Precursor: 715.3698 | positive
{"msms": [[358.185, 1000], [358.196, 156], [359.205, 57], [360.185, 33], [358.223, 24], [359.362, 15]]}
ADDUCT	[2M+H]+
FORMULA	C18H23N5O3
PRECURSOR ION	C36H47N10O6+
INSTRUMENT	Bruker timsTOF Pro 2
COLLISION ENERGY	40 eV
